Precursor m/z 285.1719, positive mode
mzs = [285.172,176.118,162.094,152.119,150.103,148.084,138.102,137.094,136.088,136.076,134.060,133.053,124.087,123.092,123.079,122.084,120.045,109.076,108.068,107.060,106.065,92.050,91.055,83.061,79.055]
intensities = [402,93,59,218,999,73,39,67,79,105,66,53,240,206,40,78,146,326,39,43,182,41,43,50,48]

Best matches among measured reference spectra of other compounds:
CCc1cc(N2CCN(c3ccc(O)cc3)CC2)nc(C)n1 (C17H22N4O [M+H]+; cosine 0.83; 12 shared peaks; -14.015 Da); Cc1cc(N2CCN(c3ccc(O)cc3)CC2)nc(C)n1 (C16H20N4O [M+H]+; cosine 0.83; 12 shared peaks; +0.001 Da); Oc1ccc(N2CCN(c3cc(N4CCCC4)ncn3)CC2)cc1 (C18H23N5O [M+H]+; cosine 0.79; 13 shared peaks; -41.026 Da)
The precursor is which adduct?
[M+H]+
What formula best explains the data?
C16H20N4O
Formula, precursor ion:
C16H21N4O+
Formula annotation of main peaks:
152.119 C8H14N3+; 150.103 C8H12N3+; 136.076 C8H10NO+; 124.087 C6H10N3+; 123.092 C7H11N2+; 120.045 C7H6NO+; 109.076 C6H9N2+; 106.065 C7H8N+
Precursor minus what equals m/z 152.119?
C8H7NO
Canonical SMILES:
Cc1cc(N2CCN(c3ccccc3O)CC2)nc(C)n1
Compound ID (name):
2-[4-(2,6-dimethylpyrimidin-4-yl)piperazin-1-yl]phenol
MS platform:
Bruker timsTOF Pro 2
Which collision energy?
40 eV
Collision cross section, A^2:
173.4
